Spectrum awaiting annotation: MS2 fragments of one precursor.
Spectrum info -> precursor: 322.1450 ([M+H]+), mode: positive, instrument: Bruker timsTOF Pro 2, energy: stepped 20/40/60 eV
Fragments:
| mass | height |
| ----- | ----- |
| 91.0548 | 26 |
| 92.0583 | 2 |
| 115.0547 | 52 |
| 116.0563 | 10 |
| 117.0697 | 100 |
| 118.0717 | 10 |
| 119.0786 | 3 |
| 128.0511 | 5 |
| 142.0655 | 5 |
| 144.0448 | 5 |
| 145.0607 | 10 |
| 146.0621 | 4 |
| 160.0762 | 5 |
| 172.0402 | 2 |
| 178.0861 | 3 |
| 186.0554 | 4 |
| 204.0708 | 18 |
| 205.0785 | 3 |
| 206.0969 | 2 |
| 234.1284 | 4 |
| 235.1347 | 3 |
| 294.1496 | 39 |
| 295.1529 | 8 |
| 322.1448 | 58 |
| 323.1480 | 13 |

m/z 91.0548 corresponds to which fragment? C7H7+
Elemental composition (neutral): C20H19NO3
Key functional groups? ester; amide; methoxy; benzene ring
Structure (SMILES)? COC(=O)c1ccc2c(c1)CCN2C(=O)C1(c2ccccc2)CC1
